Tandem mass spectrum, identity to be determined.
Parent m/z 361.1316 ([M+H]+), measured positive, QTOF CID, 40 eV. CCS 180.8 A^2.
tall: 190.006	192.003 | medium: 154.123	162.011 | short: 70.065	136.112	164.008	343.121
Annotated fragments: 190.006 C10H5ClNO+; 162.011 C9H5ClN+; 154.123 C9H16NO+; 70.065 C4H8N+
Candidate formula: C19H21ClN2O3
SMILES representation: O=C(c1ccc(Cl)c2cccnc12)N1CCCC1C1COCCC1O
